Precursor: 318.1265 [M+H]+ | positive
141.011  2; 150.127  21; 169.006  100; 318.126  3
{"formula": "C16H19N3O2S", "groups": "amide, thioether, benzene ring, pyrimidine", "smiles": "CC(C)(C)c1ccc(NC(=O)CSc2nccc(=O)[nH]2)cc1", "instrument": "Orbitrap ID-X", "collision_energy": "20% (normalized)"}
